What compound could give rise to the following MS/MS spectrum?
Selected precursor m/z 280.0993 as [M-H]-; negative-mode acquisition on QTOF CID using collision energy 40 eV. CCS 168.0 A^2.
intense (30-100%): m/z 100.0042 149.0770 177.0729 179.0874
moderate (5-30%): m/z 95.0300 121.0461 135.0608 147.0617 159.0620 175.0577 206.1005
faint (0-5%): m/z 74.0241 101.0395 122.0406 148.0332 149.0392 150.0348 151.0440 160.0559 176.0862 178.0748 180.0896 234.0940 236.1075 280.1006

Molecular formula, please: C14H16FNO4
What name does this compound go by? 2-{[4-(3-fluorophenyl)oxan-4-yl]formamido}acetic acid
Candidate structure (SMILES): O=C(O)CNC(=O)C1(c2cccc(F)c2)CCOCC1
